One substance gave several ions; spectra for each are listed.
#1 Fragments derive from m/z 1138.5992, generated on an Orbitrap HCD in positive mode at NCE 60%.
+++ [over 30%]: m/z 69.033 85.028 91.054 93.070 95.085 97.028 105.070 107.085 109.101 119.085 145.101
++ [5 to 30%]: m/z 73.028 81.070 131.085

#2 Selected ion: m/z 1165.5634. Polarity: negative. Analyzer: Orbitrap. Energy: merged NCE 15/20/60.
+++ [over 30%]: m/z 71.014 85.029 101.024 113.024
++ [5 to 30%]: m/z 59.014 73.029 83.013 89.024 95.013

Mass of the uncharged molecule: 1120.5654 from 1138.5992 as [M+NH4]+, 1120.5652 from 1165.5634 as [M+HCOO]-.
Which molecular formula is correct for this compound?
C54H88O24
What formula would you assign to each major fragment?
from the [M+HCOO]- precursor, 113.024 C5H5O3-; 101.024 C4H5O3-; 89.024 C3H5O3-; 85.029 C4H5O2-; 71.014 C3H3O2-
Predicted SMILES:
C123CCC4C5(C)CCC(OC6OCC(OC7OC(CO)C(O)C(O)C7OC7OCC(O)C(O)C7O)C(O)C6OC6OC(CO)C(O)C(O)C6O)C(C)(C)C5CCC4(C)C1(C)CC(O)C1(C(O)O2)C(OC(C)=O)CC(C)(C)CC13
